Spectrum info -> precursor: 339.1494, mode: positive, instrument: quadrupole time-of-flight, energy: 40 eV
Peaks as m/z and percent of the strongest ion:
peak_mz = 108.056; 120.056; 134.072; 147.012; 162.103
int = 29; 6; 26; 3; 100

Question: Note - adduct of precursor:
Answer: [M+H]+
Question: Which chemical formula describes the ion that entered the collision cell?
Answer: C15H23N4O3S+
Question: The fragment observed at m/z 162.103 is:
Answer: C9H12N3+
Question: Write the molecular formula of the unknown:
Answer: C15H22N4O3S
Question: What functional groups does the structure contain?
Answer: amide; aniline nitrogen; piperidine
Question: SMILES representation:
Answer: CN(C(=O)C1(S(C)(=O)=O)CC1)C1CCCN(c2cccnn2)C1
